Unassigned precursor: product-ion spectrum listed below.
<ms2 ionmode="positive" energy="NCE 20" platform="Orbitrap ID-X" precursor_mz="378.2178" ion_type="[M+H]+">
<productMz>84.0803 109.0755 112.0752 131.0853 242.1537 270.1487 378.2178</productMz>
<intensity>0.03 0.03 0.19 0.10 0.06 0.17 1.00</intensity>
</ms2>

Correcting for [M+H]+, the parent compound comes out at 378.2178 - 1.0073 = 377.2105 Da.
Note: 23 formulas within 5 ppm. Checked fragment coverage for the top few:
C14H29FN7O2P +0.2 ppm, 100%
C23H27N3O2 +0.5 ppm, 100%
C13H25F2N9O2 +1.6 ppm, 100%
C20H28FN3O3 -2.5 ppm, 100%
Result: C23H27N3O2 (+0.5 ppm, RDBE 12). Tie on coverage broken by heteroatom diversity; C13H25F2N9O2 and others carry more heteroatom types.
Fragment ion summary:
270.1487 C17H20NO2+, loss of C6H8N2
242.1537 C16H20NO+, loss of C7H8N2O
131.0853 C10H11+, loss of C13H17N3O2
112.0752 C6H10NO+, loss of C17H18N2O
109.0755 C6H9N2+, loss of C17H19NO2
The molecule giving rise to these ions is Cc1ccc(NC(=O)C2CCCN(C(=O)C3(c4ccccc4)CCC3)C2)nc1 (C23H27N3O2).
